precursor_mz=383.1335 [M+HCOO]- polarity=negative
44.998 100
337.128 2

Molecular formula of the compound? C16H17F3N4O
Substructures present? amide; aniline nitrogen; benzene ring; pyrrolidine; pyrazole; trifluoromethyl
What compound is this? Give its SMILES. O=C(Cn1ccc(C(F)(F)F)n1)N1CCC(Nc2ccccc2)C1
Instrument: Orbitrap ID-X
Energy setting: NCE 20%
